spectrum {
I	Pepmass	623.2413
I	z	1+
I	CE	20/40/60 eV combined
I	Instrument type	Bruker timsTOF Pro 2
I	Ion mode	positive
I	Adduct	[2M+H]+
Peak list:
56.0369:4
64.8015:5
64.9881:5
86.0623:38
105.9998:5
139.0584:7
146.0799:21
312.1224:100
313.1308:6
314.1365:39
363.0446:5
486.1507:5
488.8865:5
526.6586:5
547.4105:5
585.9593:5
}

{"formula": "C15H18FNO5", "fragments": "146.0799 C6H12NO3+", "smiles": "COc1ccc(F)cc1CC(=O)N1CCOCC1CC(=O)O"}
